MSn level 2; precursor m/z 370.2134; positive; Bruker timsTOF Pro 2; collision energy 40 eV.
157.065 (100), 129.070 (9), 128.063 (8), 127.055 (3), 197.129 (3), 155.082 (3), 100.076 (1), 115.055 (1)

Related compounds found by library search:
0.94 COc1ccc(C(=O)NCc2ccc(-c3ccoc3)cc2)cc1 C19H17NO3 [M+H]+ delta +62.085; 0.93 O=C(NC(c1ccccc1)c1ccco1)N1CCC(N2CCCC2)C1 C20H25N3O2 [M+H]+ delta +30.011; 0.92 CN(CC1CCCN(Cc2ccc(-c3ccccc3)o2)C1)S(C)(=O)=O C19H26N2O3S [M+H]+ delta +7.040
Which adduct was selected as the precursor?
[M+H]+
Uncharged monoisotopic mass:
369.2052
Which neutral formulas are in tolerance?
C21H27N3O3 (+2.4 ppm), C13H31N5O5S (+4.2 ppm), C19H24FN7 (-4.3 ppm), C21H27F4N (-5.0 ppm), C14H32FN5OS2 (+7.8 ppm); 44 CHNOPSFCl formulas within 10 ppm
Formula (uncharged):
C21H27N3O3
Label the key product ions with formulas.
157.065 C11H9O+; 129.070 C10H9+; 128.063 C10H8+
Compound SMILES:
C1COCCN1C1CN(C(=O)NC(c2ccccc2)c2ccco2)CC1C
Substance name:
N-[(furan-2-yl)(phenyl)methyl]-3-methyl-4-(morpholin-4-yl)pyrrolidine-1-carboxamide
